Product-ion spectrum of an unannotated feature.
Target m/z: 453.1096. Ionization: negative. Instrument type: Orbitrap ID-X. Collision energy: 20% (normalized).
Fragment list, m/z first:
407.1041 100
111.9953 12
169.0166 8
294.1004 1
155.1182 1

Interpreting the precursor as [M+HCOO]- gives M = 453.1096 - 44.9982, i.e. 408.1114 Da.
Taking C19H22Cl2N4O2 from the 104 candidates at 5 ppm (-1.4 ppm error, RDBE 10).
Peak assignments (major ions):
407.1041 C19H21Cl2N4O2-, loss of formic acid from the adduct (CH2O2)
169.0166 C7H6ClN2O-, loss of C13H17ClN2O3
111.9953 C5H3ClN-, loss of C15H20ClN3O4
Formula C19H22Cl2N4O2 - structure CC(C)CC(CN(C)C(=O)c1ccncc1Cl)NC(=O)c1ccncc1Cl.
